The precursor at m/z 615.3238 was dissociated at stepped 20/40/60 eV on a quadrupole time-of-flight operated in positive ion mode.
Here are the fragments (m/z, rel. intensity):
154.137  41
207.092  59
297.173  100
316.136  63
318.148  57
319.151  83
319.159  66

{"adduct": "[2M+Na]+", "formula": "C14H24N4OS", "precursor_ion": "C28H48N8NaO2S2+", "rdbe": "5", "smiles": "CSC1(CNC(=O)Nc2ccn(CCC(C)C)n2)CC1"}
